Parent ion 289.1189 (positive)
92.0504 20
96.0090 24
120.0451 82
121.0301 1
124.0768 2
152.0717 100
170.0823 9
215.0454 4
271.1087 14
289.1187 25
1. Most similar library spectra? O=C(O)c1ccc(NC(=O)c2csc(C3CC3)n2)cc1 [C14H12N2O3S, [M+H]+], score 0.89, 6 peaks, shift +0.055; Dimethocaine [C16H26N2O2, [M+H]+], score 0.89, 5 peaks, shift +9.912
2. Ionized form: [M+H]+
3. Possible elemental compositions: C15H16N2O4 (+2.1 ppm), C12H23ClF2OS (-3.5 ppm), C10H17ClN6O2 (+5.1 ppm), C9H17N6O3P (+5.7 ppm), C12H20N2O4S (-9.6 ppm); 38 CHNOPSFCl formulas within 10 ppm
4. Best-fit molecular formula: C15H16N2O4
5. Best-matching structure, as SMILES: CC(C)(C)c1nc(C(=O)Nc2cccc(C(=O)O)c2)co1
6. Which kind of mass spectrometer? Bruker timsTOF Pro 2
7. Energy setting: stepped 20/40/60 eV
